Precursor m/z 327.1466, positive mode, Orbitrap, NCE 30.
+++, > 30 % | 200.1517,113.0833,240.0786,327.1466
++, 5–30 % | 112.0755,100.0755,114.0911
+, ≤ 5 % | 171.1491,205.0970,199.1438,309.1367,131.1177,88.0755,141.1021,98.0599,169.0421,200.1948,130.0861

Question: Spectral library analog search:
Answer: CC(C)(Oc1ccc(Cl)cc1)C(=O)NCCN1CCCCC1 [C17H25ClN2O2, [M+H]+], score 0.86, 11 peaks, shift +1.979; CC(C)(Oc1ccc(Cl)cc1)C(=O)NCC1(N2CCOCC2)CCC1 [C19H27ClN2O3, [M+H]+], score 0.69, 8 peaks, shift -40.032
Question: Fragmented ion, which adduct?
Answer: [M+H]+
Question: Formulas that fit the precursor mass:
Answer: C15H23N2O4P (-0.7 ppm), C16H23ClN2O3 (-1.2 ppm), C9H19F5N4O3 (+4.9 ppm); 21 CHNOPSFCl formulas within 5 ppm
Question: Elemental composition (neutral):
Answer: C16H23ClN2O3
Question: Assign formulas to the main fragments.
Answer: 240.0786 C12H15ClNO2+, 200.1517 C10H20N2O2+, 171.1491 C9H19N2O+, 114.0911 C6H12NO+, 113.0833 C6H11NO+, 112.0755 C6H10NO+, 100.0755 C5H10NO+
Question: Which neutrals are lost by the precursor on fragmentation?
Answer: C4H9NO (morpholine) to 240.0786
Question: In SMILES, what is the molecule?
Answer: CC(C)(Oc1ccc(Cl)cc1)C(=O)NCCN1CCOCC1
